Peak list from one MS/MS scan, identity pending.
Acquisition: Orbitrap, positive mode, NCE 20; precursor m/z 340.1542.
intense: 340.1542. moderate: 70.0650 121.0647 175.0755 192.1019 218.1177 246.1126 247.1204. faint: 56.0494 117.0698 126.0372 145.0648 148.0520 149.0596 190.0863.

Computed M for [M+H]+: 340.1542 - 1.0073 = 339.1469
Tolerance 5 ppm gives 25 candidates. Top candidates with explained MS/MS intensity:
C20H21NO4 -0.4 ppm, 99%
C15H22ClN5O2 +2.1 ppm, 99%
C14H22N5O3P +2.6 ppm, 99%
C17H22FNO5 -3.8 ppm, 99%
C13H18FN7O3 +4.2 ppm, 99%
Parsimony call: C20H21NO4 (-0.4 ppm, RDBE 11) beats C15H22ClN5O2, which covers the fragments equally but needs more heteroatom kinds.
Diagnostic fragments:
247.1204 C14H17NO3+, loss of C6H5O
218.1177 C13H16NO2+, loss of C7H6O2
192.1019 C11H14NO2+, loss of C9H8O2
175.0755 C11H11O2+, loss of C9H11NO2
121.0647 C8H9O+, loss of C12H13NO3
Fragment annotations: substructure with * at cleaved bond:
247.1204 *C(C)C(=O)N1CCC(c2ccc3c(c2)OCO3)C1
218.1177 *C1CCN(C(=O)C(C)Oc2ccccc2)C1
192.1019 *N1CCC(c2ccc3c(c2)OCO3)C1
175.0755 *CCC(C*)c1ccc2c(c1)OCO2
Formula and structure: C20H21NO4; CC(Oc1ccccc1)C(=O)N1CCC(c2ccc3c(c2)OCO3)C1
